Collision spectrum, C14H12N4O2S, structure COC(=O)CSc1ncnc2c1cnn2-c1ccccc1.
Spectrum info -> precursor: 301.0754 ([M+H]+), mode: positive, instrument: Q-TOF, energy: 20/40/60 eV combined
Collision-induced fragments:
tall (30-100%)	241.055; 269.050; 301.076; 195.067; 168.056; 141.046
medium (5-30%)	116.050; 212.029; 214.044; 200.029; 227.039; 89.040
